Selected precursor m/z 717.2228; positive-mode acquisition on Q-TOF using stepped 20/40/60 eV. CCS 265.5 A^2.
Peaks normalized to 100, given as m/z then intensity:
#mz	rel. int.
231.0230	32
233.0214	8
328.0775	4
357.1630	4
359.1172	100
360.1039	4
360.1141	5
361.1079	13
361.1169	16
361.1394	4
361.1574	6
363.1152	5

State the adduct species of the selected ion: [2M+H]+. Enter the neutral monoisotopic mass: 358.1084. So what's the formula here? C19H19ClN2O3. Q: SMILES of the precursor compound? NC(=O)CC1CCN(C(=O)c2ccc(Oc3cccc(Cl)c3)cc2)C1.
